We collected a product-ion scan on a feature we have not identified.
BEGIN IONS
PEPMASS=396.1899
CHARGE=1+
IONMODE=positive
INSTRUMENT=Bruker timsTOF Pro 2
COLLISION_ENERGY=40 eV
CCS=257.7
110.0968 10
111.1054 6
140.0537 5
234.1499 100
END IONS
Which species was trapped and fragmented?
[M+Na]+
What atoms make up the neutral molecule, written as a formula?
C20H27N3O4
Proposed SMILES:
COc1ccccc1OCCN1CCCCC1c1nnc(C2CCCO2)o1
Which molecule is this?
1-[2-(2-methoxyphenoxy)ethyl]-2-{5-[(2R)-oxolan-2-yl]-1,3,4-oxadiazol-2-yl}piperidine
